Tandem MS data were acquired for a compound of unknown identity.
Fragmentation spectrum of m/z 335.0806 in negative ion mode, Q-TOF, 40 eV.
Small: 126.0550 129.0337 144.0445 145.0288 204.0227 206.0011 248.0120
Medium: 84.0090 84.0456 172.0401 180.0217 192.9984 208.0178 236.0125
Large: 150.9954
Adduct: [M-H]-
Neutral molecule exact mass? 336.0877
Identify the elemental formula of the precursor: C16H16ClN2O4-
Peak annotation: 180.0217 C9H7ClNO-; 150.9954 C8H4ClO-; 84.0456 C4H6NO-
Deduce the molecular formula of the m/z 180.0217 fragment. C9H7ClNO-
Neutral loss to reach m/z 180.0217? C7H9NO3
Formula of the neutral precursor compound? C16H17ClN2O4
Rings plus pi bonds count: 9
Functional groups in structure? amide, lactam, alcohol, benzene ring, furan, aryl chloride
Structure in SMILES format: O=C(NCC(O)CN1CCCC1=O)c1ccc(Cl)c2occc12
